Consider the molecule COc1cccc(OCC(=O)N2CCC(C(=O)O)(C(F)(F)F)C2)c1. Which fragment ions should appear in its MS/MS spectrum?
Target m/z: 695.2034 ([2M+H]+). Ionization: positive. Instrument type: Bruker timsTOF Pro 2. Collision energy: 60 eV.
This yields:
Ion m/z    RA         ion
================================
348.1051   39         C15H17F3NO5+
225.0554   10
196.0580   78         C7H9F3NO2+
184.0574   31         C6H9F3NO2+
182.0461   7
165.0551   17         C9H9O3+
137.0601   100        C8H9O2+
107.0485   14         C7H7O+
Ion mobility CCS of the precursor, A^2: 242.3
